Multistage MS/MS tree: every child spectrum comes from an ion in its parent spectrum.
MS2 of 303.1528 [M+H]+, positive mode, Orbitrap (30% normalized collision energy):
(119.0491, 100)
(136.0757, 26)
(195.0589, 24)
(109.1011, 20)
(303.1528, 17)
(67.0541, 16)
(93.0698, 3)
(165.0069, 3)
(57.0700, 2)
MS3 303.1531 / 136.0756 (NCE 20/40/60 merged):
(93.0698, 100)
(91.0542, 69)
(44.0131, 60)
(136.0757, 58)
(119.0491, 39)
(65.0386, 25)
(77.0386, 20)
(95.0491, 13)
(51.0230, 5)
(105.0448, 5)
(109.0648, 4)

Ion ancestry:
C17H23N2OS+, minus C9H13NS gives C8H10NO+
- Which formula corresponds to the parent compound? C17H22N2OS
- Identified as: N-({[2-(1-cyclohexen-1-yl)ethyl]amino}carbonothioyl)-2-methylbenzamide
- Top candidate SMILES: C(CC1=CCCCC1)NC(=S)NC(=O)c1ccccc1C
